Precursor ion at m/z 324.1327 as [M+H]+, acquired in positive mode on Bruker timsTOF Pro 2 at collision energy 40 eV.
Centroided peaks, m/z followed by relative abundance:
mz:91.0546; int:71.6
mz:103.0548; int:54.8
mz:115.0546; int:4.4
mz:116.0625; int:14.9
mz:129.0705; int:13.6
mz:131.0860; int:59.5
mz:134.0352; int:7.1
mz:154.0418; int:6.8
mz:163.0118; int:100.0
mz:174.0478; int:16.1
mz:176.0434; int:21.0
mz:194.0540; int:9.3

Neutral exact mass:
323.1245
Precursor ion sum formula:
C16H17F3N3O+
Top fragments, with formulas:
176.0434 C6H5F3N3+, 174.0478 C6H6F2N3O+, 163.0118 C5H2F3N2O+, 131.0860 C10H11+, 91.0546 C7H7+
Composition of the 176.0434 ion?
C6H5F3N3+
The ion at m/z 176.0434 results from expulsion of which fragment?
C10H12O
Which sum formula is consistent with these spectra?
C16H16F3N3O
Rings/DBs:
9
Please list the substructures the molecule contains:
amide, benzene ring, imidazole, trifluoromethyl
Structural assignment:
CN(CC1(c2ccccc2)CC1)C(=O)c1nc[nH]c1C(F)(F)F
Compound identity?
N-methyl-N-[(1-phenylcyclopropyl)methyl]-5-(trifluoromethyl)-1H-imidazole-4-carboxamide
